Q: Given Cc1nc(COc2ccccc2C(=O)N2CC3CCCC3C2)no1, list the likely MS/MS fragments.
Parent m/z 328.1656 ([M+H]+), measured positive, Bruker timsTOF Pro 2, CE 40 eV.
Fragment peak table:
below 5%:
97.0400, 147.0560
5-30%:
175.0512
above 30% of base peak:
121.0289, 217.0614
CCS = 175.6
